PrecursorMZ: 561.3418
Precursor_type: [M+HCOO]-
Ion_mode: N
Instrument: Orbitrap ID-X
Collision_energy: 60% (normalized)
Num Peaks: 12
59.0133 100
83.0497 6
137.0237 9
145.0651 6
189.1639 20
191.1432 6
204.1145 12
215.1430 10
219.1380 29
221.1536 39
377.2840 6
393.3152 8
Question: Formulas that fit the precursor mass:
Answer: C29H47F3O4 (+1.8 ppm), C25H52ClF2N2O2P (+2.5 ppm), C31H48O6 (-2.9 ppm); 54 CHNOPSFCl formulas within 5 ppm
Question: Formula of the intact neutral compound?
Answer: C31H48O6
Question: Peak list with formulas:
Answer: 393.3152 C28H41O-; 221.1536 C14H21O2-; 219.1380 C14H19O2-; 215.1430 C15H19O-; 204.1145 C13H16O2-; 189.1639 C14H21-; 137.0237 C7H5O3-; 59.0133 C2H3O2-
Question: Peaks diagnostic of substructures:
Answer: 59.0133 = acetate or sugar cross-ring ion
Question: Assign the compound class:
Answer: Steroid esters
Question: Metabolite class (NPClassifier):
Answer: Terpenoids / Triterpenoids / Fusidane triterpenoids
Question: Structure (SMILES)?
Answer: CC(=O)OC1CC2(C)C(CC(O)C3C4(C)CCC(O)C(C)C4CCC32C)C1=C(CCC=C(C)C)C(=O)O
Question: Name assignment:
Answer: fusidic acid
Question: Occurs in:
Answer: Escherichia coli
